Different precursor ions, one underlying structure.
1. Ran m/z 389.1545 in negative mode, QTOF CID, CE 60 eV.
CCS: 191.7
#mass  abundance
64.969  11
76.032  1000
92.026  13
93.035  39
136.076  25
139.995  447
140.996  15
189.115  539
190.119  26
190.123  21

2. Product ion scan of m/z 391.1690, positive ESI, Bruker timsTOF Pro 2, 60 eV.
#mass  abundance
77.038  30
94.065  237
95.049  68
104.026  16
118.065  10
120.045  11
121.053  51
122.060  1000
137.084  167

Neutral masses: 390.1618 from 389.1545 as [M-H]-, 390.1617 from 391.1690 as [M+H]+.
{"formula": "C20H26N2O4S", "fragments": "from the [M-H]- precursor, 139.995 C6H4O2S-; 93.035 C6H5O-; 76.032 C6H4-", "smiles": "CCC(C)(C)NC(=O)c1ccc(S(=O)(=O)N(C)c2ccccc2OC)cc1"}
